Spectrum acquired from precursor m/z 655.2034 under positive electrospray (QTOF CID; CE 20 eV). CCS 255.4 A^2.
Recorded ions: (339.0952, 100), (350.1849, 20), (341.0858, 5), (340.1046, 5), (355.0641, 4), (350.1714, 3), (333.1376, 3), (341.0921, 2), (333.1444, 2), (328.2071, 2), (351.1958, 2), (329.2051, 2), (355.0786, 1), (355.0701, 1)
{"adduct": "[2M+Na]+", "formula": "C14H18F2N2O2S"}
